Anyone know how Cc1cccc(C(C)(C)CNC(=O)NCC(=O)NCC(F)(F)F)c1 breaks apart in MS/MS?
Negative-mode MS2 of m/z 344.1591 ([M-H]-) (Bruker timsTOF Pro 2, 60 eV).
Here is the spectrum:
High at m/z 68.9966 135.0374 155.0438.
Mid at m/z 95.0255 115.0318 83.0251.
Low at m/z 65.9987.
CCS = 182.7
